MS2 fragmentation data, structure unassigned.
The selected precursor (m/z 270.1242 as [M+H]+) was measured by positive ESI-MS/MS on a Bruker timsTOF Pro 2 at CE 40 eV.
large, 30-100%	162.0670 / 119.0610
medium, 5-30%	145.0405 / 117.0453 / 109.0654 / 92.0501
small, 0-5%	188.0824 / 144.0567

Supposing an [M+H]+ ion, M works out to 270.1242 - 1.0073 = 269.1169 Da.
The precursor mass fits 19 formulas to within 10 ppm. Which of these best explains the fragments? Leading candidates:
C8H15N9S -0.7 ppm, 100%
C15H15N3O2 +1.8 ppm, 100%
C13H20NO3P -4.3 ppm, 100%
Coverage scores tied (C15H15N3O2, C8H15N9S); formula set to C15H15N3O2 (+1.8 ppm, RDBE 10).
Explaining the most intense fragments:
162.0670 C8H8N3O+, loss of C7H8O
145.0405 C8H5N2O+, loss of C7H11NO
119.0610 C7H7N2+, loss of C8H9NO2
117.0453 C7H5N2+, loss of C8H11NO2
92.0501 C6H6N+, loss of C9H10N2O2
The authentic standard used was N-[1-(5-methylfuran-2-yl)ethyl]-1H-1,3-benzodiazole-5-carboxamide, C15H15N3O2, SMILES Cc1ccc(C(C)NC(=O)c2ccc3[nH]cnc3c2)o1.
